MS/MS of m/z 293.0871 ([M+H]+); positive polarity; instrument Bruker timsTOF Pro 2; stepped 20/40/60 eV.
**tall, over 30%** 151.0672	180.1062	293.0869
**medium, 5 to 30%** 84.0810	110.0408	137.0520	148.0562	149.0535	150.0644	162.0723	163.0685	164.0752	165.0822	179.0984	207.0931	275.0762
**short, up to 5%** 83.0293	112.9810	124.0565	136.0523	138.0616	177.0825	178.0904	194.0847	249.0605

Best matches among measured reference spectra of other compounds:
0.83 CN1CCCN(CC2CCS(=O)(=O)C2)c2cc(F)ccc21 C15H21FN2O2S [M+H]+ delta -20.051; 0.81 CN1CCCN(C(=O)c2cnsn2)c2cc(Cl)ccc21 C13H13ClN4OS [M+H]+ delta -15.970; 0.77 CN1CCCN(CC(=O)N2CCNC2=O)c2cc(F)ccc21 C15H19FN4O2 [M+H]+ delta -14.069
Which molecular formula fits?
C13H13FN4OS
Precursor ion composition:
C13H14FN4OS+
MS2 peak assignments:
180.1062 C10H13FN2+; 179.0984 C10H12FN2+; 151.0672 C8H8FN2+
Top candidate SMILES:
CN1CCCN(C(=O)c2cnsn2)c2cc(F)ccc21
